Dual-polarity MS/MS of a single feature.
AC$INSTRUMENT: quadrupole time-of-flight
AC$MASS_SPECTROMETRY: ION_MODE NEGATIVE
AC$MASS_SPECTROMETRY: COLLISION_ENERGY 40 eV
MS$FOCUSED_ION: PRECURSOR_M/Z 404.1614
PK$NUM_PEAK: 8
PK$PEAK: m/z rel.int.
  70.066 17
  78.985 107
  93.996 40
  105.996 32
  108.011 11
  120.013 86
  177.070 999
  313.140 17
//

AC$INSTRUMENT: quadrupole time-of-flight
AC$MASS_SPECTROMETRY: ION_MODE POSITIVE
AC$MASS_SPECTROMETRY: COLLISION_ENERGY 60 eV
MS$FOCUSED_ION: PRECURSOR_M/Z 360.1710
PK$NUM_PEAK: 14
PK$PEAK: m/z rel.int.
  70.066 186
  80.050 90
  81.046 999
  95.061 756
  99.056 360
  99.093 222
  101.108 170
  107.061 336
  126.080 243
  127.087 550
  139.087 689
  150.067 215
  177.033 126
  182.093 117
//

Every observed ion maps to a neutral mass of 359.1632 from 404.1614 as [M+HCOO]-, 359.1637 from 360.1710 as [M+H]+.
1. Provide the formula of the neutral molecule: C14H25N5O4S
2. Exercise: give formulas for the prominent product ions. from the [M+HCOO]- precursor, 177.070 C6H13N2O2S-, 120.013 C3H6NO2S-, 105.996 C2H4NO2S-, 93.996 CH4NO2S-, 78.985 CH3O2S-
3. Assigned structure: COCCn1cc(CNC(=O)N2CCCN(S(C)(=O)=O)CC2)cn1
